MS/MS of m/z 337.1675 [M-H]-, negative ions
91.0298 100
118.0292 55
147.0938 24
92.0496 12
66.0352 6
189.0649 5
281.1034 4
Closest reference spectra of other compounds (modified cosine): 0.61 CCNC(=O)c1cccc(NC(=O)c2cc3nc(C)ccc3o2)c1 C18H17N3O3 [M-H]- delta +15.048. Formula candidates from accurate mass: C10H24FN8O2P (+1.2 ppm), C19H22N4O2 (+1.5 ppm), C9H20F2N10O2 (+2.7 ppm), C14H28FN2O4P (-6.8 ppm); 40 CHNOPSFCl formulas within 10 ppm. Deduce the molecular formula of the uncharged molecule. C19H22N4O2. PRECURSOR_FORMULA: C19H21N4O2-. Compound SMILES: CCNC(=O)c1ccc(NC(=O)c2ccc(NCC3CC3)nc2)cc1. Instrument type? Bruker timsTOF Pro 2. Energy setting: 60 eV. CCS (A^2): 199.4.
